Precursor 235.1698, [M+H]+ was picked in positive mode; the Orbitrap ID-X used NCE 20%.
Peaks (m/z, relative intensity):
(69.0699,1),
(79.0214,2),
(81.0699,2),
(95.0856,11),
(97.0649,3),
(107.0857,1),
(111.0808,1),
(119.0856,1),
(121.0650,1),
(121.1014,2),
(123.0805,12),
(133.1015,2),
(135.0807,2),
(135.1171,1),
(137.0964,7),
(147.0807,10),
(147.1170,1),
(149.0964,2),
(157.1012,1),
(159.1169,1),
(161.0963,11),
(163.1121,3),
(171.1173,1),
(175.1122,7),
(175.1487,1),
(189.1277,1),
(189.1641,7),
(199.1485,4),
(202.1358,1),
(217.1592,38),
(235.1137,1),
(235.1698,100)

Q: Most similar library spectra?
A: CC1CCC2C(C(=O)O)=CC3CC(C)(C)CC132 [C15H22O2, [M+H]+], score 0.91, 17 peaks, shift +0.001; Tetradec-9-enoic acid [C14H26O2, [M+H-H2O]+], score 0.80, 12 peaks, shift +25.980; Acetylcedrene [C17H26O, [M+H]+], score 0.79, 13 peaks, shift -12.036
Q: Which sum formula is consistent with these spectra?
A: C15H22O2
Q: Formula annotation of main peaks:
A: 217.1592 C15H21O+; 161.0963 C11H13O+; 147.0807 C10H11O+; 123.0805 C8H11O+; 95.0856 C7H11+
Q: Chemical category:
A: Prenol lipids / Sesquiterpenoids
Q: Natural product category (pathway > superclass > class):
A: Terpenoids / Sesquiterpenoids / Eremophilane sesquiterpenoids
Q: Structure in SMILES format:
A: CC(C)=C1CC2(C)C(=CC1=O)CCC(O)C2C
Q: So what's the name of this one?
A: Isopetasol
